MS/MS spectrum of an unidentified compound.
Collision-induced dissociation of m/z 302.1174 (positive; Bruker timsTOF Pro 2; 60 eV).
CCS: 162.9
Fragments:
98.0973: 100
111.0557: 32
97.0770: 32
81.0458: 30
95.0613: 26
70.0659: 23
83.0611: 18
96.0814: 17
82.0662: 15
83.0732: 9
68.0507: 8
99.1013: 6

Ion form [M+H]+; neutral M computed as 302.1174 - 1.0073 = 301.1101.
Accurate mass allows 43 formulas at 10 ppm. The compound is C12H19N3O4S (+1.6 ppm, 5 rings plus double bonds).
Fragments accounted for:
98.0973 C6H12N+, loss of C6H8N2O4S
97.0770 C5H9N2+, loss of C7H11NO4S
96.0814 C6H10N+, loss of C6H10N2O4S
95.0613 C5H7N2+, loss of C7H13NO4S
83.0732 C5H9N+, loss of C7H11N2O4S
83.0611 C4H7N2+, loss of C8H13NO4S
82.0662 C5H8N+, loss of C7H12N2O4S
81.0458 C4H5N2+, loss of C8H15NO4S
70.0659 C4H8N+, loss of C8H12N2O4S
Candidate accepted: Cc1cnn(C)c1S(=O)(=O)N1CCCC(C)C1C(=O)O, C12H19N3O4S.
The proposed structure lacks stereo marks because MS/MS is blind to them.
